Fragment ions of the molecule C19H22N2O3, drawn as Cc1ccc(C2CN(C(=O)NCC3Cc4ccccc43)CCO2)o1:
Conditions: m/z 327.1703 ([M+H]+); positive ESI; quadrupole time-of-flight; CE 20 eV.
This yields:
mz | RA
:--- | :---
117.070 | 5
160.076 | 6
168.102 | 100
194.082 | 6
199.112 | 4
211.108 | 7
223.108 | 11
327.171 | 26
CCS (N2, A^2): 176.2
